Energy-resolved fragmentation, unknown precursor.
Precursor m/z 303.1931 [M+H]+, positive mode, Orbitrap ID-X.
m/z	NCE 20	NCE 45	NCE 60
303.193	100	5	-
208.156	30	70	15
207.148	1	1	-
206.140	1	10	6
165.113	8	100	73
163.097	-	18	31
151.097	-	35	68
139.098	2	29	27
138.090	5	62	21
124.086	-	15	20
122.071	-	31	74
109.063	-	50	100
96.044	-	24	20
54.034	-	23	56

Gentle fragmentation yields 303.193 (C15H23N6O+) as the main ion, while stronger fragmentation makes 109.063 (C5H7N3+) the main ion.
{"fragments": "208.156 C10H18N5+; 206.140 C10H16N5+; 165.113 C8H13N4+; 163.097 C8H11N4+; 151.097 C7H11N4+; 139.098 C6H11N4+; 138.090 C6H10N4+; 124.086 C6H10N3+", "formula": "C15H22N6O", "smiles": "n1cc(CN2CCN(c3ccc(N(C)C)nn3)CC2)c(C)o1"}
